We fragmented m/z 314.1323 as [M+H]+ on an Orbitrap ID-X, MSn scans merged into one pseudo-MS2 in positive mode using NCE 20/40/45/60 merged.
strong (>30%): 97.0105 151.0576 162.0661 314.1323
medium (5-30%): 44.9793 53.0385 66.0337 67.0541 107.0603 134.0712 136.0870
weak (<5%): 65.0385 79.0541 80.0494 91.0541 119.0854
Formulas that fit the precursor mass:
C17H19N3OS (+0.4 ppm), C12H22F2NO4P (-1.4 ppm), C12H14F3N7 (-4.0 ppm); 16 CHNOPSFCl formulas within 5 ppm
What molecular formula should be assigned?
C17H19N3OS
Which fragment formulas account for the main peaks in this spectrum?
162.0661 C8H8N3O+, 151.0576 C9H11S+, 97.0105 C5H5S+
What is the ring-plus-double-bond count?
10
Inferred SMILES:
O=C(N1CCc2ncncc2C1)C1(c2cccs2)CCCC1
